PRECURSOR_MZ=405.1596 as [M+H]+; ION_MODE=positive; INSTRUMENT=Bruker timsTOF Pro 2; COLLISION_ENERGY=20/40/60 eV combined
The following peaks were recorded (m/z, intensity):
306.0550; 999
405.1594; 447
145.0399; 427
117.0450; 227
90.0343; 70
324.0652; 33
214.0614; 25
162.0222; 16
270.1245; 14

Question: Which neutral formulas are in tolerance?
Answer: C19H30ClFN2S2 (+0.1 ppm), C19H24N4O4S (+1.2 ppm), C16H22F6N2O3 (-2.8 ppm), C14H31Cl2N4O3P (+3.1 ppm), C20H17FN8O (+3.4 ppm); 147 CHNOPSFCl formulas within 10 ppm
Question: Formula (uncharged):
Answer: C19H24N4O4S
Question: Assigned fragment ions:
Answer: 306.0550 C13H12N3O4S+, 145.0399 C8H5N2O+, 117.0450 C7H5N2+
Question: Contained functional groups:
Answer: amide; sulfone; pyridine; imidazole
Question: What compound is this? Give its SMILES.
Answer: O=C(NC1CCS(=O)(=O)C1)c1nc(C(=O)N2CCCCCC2)c2ccccn12
